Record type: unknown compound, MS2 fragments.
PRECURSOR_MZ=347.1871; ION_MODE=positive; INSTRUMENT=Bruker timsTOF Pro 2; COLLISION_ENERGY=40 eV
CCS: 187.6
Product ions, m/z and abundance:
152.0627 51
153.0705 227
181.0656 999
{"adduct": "[M+H]+", "precursor_ion": "C21H23N4O+", "fragments": "181.0656 C13H9O+, 153.0705 C12H9+, 152.0627 C12H8+", "formula": "C21H22N4O", "rdbe": "13", "smiles": "Cn1ccnc1N1CCN(C(=O)c2ccc(-c3ccccc3)cc2)CC1"}
